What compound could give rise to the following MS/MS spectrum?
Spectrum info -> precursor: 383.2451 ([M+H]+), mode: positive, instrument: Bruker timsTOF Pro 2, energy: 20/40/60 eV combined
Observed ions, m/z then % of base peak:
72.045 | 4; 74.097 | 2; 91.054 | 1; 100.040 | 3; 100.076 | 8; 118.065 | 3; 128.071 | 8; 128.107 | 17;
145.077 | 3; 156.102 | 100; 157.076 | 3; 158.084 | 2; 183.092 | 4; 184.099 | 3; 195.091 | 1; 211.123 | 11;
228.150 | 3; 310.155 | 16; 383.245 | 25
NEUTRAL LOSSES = C4H11N (diethylamine) to 310.155
FORMULA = C22H30N4O2
GROUPS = amide, benzene ring, piperidine, imidazole
SMILES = CCN(CC)C(=O)CCC(=O)N1CCCCC1c1nc(-c2ccccc2)c[nH]1
